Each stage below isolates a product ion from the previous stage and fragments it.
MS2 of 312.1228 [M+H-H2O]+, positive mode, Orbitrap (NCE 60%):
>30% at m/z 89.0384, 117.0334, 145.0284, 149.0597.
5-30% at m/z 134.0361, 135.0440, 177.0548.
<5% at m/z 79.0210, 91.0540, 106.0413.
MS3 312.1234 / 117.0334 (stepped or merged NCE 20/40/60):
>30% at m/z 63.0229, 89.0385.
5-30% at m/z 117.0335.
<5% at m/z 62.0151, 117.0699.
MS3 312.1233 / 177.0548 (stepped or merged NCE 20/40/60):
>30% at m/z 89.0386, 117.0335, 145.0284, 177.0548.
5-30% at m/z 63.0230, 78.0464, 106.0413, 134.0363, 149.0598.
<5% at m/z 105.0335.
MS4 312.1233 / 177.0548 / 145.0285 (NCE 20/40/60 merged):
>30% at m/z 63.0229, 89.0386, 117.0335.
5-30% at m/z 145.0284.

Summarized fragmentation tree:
C18H18NO4+, minus C10H13NO3 gives C8H5O+
C18H18NO4+, minus C8H9NO gives C10H9O3+, minus CH4O gives C9H5O2+
{"formula": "C18H19NO5", "class": "Hydroxycinnamic acids and derivatives", "smiles": "c1(C=CC(=O)NCC(O)c2ccc(O)cc2)ccc(O)c(OC)c1", "name": "N-Feruloyloctopamine", "reported_from": "Solanum melongena, Caroxylon tetrandrum, Solanum tuberosum, Antidesma pentandrum and 1 more"}
